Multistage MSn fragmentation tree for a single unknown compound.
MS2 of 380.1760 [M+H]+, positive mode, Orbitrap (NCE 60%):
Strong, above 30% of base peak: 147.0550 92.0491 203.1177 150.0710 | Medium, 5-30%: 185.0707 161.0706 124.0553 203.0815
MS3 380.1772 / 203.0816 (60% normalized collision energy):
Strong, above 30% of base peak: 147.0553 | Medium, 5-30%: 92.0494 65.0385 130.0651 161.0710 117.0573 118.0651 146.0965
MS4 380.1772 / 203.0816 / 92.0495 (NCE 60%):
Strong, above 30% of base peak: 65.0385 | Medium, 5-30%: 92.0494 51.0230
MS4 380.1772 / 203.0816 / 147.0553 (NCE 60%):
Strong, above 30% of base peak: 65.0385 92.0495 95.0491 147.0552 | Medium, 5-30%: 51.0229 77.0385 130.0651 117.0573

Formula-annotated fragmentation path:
C22H23FN3O2+, minus C11H12FN gives C11H11N2O2+, minus C5H5NO2 gives C6H6N+
C22H23FN3O2+, minus C11H12FN gives C11H11N2O2+, minus C3H4O gives C8H7N2O+
So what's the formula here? C22H22FN3O2
Molecular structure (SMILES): c12ccc(CCCC(=O)N3CC4(CCC4)c4c(F)cccc43)cc1[nH]c(=O)[nH]2
